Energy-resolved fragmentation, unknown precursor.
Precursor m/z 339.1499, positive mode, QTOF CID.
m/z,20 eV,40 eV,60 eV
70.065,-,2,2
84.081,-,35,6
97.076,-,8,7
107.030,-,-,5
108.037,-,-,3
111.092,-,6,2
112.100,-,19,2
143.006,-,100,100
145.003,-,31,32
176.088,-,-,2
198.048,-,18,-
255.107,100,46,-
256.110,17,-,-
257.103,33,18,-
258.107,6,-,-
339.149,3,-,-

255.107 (C13H17ClFN2+) is most intense at low collision energy but is overtaken by 143.006 (C7H5ClF+) at high collision energy.
Question: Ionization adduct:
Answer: [M+H]+
Question: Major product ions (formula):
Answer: 255.107 C13H17ClFN2+; 198.048 C10H10ClFN+; 143.006 C7H5ClF+; 112.100 C6H12N2+; 84.081 C5H10N+
Question: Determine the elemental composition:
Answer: C15H20ClFN6
Question: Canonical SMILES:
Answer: CC(c1nnnn1C)N1CCN(Cc2ccc(F)cc2Cl)CC1
